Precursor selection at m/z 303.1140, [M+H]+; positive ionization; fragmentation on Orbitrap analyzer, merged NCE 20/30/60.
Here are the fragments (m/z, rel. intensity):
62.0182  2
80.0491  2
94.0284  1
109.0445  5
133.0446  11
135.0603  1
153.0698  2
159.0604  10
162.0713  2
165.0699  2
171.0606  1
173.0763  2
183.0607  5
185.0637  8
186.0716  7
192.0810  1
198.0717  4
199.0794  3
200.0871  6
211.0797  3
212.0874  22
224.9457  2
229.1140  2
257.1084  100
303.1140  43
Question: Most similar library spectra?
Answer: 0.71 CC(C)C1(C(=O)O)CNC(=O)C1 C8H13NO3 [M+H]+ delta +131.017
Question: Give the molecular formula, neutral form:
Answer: C16H15FN2O3
Question: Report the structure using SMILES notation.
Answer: O=C(NCCCc1cccc(F)c1)c1ccnc(C(=O)O)c1
